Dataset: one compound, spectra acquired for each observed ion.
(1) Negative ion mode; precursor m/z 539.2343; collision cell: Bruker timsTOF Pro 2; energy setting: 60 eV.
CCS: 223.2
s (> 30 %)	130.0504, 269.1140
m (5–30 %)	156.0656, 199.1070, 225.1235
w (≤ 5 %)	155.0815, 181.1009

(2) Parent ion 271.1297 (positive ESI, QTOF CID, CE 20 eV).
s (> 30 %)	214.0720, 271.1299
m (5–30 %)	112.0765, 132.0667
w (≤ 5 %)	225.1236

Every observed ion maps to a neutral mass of 270.1208 from 539.2343 as [2M-H]-; 270.1224 from 271.1297 as [M+H]+.
formula	C12H18N2O5
fragments	from the [2M-H]- precursor, 269.1140 C12H17N2O5-, 225.1235 C11H17N2O3-, 199.1070 C9H15N2O3-, 156.0656 C7H10NO3-, 130.0504 C5H8NO3-
smiles	CCN1CC(C(=O)N2CCOC(C(=O)O)C2)CC1=O
